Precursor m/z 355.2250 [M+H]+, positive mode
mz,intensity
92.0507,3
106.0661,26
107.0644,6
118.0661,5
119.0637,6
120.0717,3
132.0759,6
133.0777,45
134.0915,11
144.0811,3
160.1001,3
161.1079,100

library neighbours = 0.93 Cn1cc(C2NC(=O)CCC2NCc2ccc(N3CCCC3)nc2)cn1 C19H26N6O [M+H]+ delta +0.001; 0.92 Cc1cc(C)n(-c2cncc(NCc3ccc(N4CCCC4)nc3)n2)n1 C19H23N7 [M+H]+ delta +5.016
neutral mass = 354.2168
candidate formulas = C16H35O6P (+1.7 ppm), C21H29F3O (+1.9 ppm), C19H26N6O (+2.6 ppm); 33 CHNOPSFCl formulas within 10 ppm
formula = C19H26N6O
fragments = 161.1079 C10H13N2+, 160.1001 C10H12N2+, 133.0777 C8H9N2+, 118.0661 C8H8N+, 106.0661 C7H8N+
groups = amide, secondary amine, pyridine, pyrrolidine, pyrazole
smiles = NC(=O)c1cnn2c1CC(CNCc1ccc(N3CCCC3)nc1)CC2
instrument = Bruker timsTOF Pro 2
collision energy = 60 eV
ccs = 180.3
